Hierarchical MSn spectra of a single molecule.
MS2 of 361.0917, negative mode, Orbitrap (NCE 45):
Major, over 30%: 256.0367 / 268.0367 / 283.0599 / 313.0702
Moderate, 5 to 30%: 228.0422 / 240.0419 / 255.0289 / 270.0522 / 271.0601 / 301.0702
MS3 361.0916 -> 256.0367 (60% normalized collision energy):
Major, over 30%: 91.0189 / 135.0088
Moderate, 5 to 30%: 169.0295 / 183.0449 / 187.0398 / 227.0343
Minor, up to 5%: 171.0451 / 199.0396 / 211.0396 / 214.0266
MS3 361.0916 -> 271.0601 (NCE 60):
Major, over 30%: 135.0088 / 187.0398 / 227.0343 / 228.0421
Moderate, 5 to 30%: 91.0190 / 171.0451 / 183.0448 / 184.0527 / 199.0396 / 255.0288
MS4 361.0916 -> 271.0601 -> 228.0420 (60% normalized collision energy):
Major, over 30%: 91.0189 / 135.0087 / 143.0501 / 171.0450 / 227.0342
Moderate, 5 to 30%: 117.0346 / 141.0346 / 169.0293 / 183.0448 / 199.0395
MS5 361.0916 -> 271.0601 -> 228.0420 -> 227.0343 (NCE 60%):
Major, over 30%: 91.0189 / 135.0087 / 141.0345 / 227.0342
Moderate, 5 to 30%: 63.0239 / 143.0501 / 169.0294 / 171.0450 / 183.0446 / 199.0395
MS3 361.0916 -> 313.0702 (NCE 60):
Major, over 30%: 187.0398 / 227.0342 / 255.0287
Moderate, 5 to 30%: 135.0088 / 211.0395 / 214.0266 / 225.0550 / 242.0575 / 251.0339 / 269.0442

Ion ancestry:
C18H17O8- -(C4H9O3)-> C14H8O5-
C18H17O8- -(C3H6O3)-> C15H11O5- -(C2H3O)-> C13H8O4- -(H)-> C13H7O4-
C18H17O8- -(CH4O2)-> C17H13O6-
Precursor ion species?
[M-H]-
So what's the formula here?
C18H18O8
What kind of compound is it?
Organoheterocyclic compounds > Benzopyrans > 1-benzopyrans
Annotation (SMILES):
COc1cc(O)c(C(CO)C(O)CO)c2oc3cccc(O)c3c(=O)c12
What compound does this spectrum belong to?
Secosterigmatocystin
